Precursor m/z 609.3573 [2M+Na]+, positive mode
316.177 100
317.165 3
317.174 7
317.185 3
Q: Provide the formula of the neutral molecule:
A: C14H23N5O2
Q: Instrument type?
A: Bruker timsTOF Pro 2
Q: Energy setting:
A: 20 eV
Q: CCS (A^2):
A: 237.2
